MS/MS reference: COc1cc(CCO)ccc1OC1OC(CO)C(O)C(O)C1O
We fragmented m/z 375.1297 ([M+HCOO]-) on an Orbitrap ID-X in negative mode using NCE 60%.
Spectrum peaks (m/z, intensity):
44.998=100 CHO2-
108.021=3 C6H4O2-
152.011=2
152.047=7 C8H8O3-
